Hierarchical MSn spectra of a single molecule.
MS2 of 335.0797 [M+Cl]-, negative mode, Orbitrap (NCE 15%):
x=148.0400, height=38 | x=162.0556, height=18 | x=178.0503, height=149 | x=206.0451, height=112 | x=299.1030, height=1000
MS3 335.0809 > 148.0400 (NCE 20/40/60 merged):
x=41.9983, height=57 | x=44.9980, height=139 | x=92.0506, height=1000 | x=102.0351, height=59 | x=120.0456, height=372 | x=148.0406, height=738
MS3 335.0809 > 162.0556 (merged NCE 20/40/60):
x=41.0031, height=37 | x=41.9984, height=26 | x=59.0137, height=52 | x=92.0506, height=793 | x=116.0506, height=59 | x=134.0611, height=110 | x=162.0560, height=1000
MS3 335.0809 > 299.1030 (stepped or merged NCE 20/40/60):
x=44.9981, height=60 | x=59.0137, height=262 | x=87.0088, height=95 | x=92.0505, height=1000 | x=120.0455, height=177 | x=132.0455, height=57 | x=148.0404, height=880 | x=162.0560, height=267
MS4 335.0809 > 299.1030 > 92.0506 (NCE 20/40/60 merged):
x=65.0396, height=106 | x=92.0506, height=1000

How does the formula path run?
C16H16ClN2O4- -(C8H10ClNO2)-> C8H6NO2-
C16H16ClN2O4- -(C7H8ClNO2)-> C9H8NO2-
C16H16ClN2O4- -(ClH)-> C16H15N2O4- -(C10H9NO4)-> C6H6N-
So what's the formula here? C16H16N2O4. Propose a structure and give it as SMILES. c1(NC(=O)C(O)C(O)C(=O)Nc2ccccc2)ccccc1. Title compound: 2,3-dihydroxy-N,N'-diphenylbutanediamide.
